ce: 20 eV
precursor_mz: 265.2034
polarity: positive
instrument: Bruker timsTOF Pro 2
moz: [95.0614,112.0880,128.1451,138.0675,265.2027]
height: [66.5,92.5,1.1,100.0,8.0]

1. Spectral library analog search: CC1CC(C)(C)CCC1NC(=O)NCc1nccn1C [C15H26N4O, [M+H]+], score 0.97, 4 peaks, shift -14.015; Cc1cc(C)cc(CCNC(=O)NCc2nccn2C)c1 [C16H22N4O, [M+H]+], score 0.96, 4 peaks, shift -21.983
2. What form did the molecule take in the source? [M+H]+
3. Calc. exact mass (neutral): 264.1950
4. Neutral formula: C14H24N4O
5. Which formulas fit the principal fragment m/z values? 138.0675 C6H8N3O+, 112.0880 C5H10N3+, 95.0614 C5H7N2+
6. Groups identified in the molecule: urea; imidazole
7. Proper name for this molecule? 1-(1-cyclohexylethyl)-3-[(1-methyl-1H-imidazol-2-yl)methyl]urea
8. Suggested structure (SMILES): c1cn(C)c(CNC(=O)NC(C)C2CCCCC2)n1
